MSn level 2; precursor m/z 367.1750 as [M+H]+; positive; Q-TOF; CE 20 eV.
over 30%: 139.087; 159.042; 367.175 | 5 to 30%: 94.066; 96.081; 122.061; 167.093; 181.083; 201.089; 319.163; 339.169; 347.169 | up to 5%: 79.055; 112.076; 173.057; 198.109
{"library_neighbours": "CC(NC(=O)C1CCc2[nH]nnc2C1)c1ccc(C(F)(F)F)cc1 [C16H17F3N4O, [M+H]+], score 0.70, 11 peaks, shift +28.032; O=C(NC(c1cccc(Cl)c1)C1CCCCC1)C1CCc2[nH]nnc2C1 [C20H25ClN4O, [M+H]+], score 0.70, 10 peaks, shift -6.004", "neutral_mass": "366.1667", "candidate_formulas": "C18H21F3N4O (+2.7 ppm), C15H27F5O2S (+6.9 ppm), C18H27ClN4S (+8.8 ppm); 67 CHNOPSFCl formulas within 10 ppm", "formula": "C18H21F3N4O", "smiles": "CCCC(NC(=O)C1CCc2[nH]nnc2C1)c1cccc(C(F)(F)F)c1"}
